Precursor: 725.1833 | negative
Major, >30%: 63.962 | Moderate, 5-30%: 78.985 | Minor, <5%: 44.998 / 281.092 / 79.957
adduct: [M+HCOO]-
formula: C34H36N2O9S2
smiles: COC(=O)CN(c1ccc(CN(c2ccc(OCc3ccc(C)cc3)c(C(=O)OC)c2)S(=O)(=O)Cc2ccccc2)cc1)S(C)(=O)=O
name: PTP1B-IN-2
instrument: Orbitrap ID-X
collision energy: NCE 60
